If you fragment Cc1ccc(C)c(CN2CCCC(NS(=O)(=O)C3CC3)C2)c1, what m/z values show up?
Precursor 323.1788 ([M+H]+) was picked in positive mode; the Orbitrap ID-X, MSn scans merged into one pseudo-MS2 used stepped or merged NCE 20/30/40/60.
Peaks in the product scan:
51.023 <5%> (C4H3+)
65.038 <18%> (C5H5+)
77.038 <15%> (C6H5+)
78.046 <8%> (C6H6+)
79.054 <6%> (C6H7+)
91.054 <44%> (C7H7+)
95.049 <7%>
103.054 <7%> (C8H7+)
104.062 <10%> (C8H8+)
117.070 <6%> (C9H9+)
119.085 <100%> (C9H11+)
323.179 <11%> (C17H27N2O2S+)
